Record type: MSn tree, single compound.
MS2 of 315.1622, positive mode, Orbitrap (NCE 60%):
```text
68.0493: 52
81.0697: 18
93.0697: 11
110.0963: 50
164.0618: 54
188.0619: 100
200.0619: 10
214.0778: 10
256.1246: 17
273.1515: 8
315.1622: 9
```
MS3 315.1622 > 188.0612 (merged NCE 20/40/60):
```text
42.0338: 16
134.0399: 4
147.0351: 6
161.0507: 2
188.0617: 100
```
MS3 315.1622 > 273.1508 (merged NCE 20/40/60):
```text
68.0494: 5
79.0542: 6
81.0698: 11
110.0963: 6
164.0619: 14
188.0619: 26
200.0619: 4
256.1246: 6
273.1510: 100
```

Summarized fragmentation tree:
C17H20FN4O+ -(C7H13NO)-> C10H7FN3+
C17H20FN4O+ -(C2H2O)-> C15H18FN4+
Ion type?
[M+H]+
Which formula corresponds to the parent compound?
C17H19FN4O
Give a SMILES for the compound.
CC(=O)N1CC2CC(C)N(c3ncnc4cc(F)ccc34)C2C1
